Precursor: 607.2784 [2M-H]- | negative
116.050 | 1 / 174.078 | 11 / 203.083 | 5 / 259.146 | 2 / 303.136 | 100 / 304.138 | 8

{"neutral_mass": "304.1423", "formula": "C16H20N2O4", "smiles": "CC(C)OCC(=O)NC(Cc1c[nH]c2ccccc12)C(=O)O", "instrument": "Bruker timsTOF Pro 2", "collision_energy": "20/40/60 eV combined", "ccs": "232.2"}
